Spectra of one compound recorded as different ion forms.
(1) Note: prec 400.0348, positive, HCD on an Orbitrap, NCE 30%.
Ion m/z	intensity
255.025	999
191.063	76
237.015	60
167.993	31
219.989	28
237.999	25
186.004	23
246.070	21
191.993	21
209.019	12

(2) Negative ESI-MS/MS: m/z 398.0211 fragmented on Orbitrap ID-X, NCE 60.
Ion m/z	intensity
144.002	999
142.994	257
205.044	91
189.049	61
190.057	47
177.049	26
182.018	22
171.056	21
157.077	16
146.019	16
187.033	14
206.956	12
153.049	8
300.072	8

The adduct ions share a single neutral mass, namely 399.0275 from 400.0348 as [M+H]+; 399.0284 from 398.0211 as [M-H]-.
Q: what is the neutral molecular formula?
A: C16H15ClFN3O2S2
Q: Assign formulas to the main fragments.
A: from the [M+H]+ precursor, 255.025 C10H11N2O2S2+; 237.015 C10H9N2OS2+
Q: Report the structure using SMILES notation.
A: Cc1cc(-c2c(C)sc(C)c2S(=O)(=O)Nc2ccc(F)c(Cl)c2)n[nH]1
